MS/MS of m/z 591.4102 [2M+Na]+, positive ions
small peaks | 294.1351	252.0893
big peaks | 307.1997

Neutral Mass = 284.2100
Formula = C15H28N2O3
Fragments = 307.1997 C15H28N2NaO3+
Instrument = Bruker timsTOF Pro 2
Collision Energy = 20/40/60 eV combined
Ccs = 242.0
